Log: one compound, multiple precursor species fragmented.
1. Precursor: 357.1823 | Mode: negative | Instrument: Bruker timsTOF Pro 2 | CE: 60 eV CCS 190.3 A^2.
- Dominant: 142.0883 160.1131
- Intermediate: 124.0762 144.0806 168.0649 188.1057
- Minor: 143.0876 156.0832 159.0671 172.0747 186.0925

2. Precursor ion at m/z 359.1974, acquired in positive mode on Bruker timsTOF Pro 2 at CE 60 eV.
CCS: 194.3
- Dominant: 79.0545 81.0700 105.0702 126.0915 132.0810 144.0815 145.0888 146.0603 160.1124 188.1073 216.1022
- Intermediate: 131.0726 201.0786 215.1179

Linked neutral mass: 358.1896 from 357.1823 as [M-H]-, 358.1901 from 359.1974 as [M+H]+
1. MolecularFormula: C20H26N2O4
2. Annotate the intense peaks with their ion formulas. from the [M-H]- precursor, 160.1131 C11H14N-; 142.0883 C7H12NO2-; 124.0762 C7H10NO-
3. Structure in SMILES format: Cc1ccc(N2CCC(C(=O)NC3CCC(C(=O)O)CC3)C2=O)cc1C
